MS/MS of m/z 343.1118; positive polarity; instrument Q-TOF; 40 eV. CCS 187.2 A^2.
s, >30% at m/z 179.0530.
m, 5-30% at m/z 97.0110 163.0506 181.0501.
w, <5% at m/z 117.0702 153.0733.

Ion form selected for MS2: [M+H]+
Proposed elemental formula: C18H18N2O3S
Peak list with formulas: 179.0530 C10H11OS+; 163.0506 C8H7N2O2+; 153.0733 C9H13S+; 97.0110 C5H5S+
What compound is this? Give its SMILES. c12cc(C(=O)Nc3ccc4c(c3)NC(=O)CO4)sc1CCCCC2
